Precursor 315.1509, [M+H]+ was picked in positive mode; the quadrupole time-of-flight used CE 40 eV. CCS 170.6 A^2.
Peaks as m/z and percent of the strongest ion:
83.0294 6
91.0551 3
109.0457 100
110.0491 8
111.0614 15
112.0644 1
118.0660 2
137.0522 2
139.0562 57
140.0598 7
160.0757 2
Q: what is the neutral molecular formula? C18H19FN2O2
Structure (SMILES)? COc1ccc(F)cc1CNCC1CC(=O)Nc2ccccc21
